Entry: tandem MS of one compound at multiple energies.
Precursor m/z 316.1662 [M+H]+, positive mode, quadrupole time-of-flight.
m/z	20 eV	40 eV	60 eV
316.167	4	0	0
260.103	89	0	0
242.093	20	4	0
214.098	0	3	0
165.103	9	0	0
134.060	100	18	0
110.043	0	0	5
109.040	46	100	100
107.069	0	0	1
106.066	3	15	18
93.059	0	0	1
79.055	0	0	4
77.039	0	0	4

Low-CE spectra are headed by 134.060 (C8H8NO+); high-CE spectra are headed by 109.040 (C5H5N2O+).
What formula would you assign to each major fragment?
260.103 C13H14N3O3+, 242.093 C13H12N3O2+, 134.060 C8H8NO+, 109.040 C5H5N2O+, 106.066 C7H8N+
Composition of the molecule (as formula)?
C17H21N3O3
Molecular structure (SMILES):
Cc1ccc(NC(=O)c2cc(C)n(C(C)(C)C)n2)cc1C(=O)O
Which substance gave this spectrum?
5-(1-tert-butyl-5-methyl-1H-pyrazole-3-amido)-2-methylbenzoic acid
